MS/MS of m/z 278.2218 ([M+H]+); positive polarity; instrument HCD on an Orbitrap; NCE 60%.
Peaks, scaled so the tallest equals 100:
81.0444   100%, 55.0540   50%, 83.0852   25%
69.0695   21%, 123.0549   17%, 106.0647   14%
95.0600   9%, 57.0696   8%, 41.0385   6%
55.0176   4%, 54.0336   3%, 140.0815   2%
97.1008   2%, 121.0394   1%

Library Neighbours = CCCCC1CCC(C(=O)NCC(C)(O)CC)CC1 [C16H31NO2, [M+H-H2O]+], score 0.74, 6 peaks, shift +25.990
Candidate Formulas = C9H24FN9 (+2.4 ppm), C16H27N3O (-3.2 ppm)
Formula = C16H27N3O
Fragments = 123.0549 C6H7N2O+, 106.0647 C7H8N+, 95.0600 C5H7N2+, 83.0852 C6H11+, 81.0444 C4H5N2+, 69.0695 C5H9+, 57.0696 C4H9+, 55.0540 C4H7+
Diagnostic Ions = 57.0696 = butyl cation
Smiles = C(Cc1cn[nH]c1)C(=O)NC1CC(C)(C)CC(C)(C)C1
Name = 3-(1H-PYRAZOL-4-YL)-N-(3,3,5,5-TETRAMETHYLCYCLOHEXYL)PROPANAMIDE
